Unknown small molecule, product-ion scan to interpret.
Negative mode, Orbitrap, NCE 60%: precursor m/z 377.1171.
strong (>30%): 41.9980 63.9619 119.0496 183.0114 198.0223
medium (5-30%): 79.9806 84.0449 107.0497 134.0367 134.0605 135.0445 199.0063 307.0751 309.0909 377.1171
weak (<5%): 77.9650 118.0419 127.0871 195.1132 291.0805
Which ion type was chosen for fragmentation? [M-H]-. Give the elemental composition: C18H22N2O5S. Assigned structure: O=C(NS(=O)(=O)c1ccc2c(c1)CCO2)C1CCN(C(=O)C2CC2)CC1.
